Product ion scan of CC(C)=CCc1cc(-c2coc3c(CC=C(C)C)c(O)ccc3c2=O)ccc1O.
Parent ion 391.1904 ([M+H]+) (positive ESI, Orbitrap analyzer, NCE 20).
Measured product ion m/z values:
strong (>30%): 391.1908 [C25H27O4+]
medium (5-30%): 335.1281 [C21H19O4+] 323.1281 [C20H19O4+]
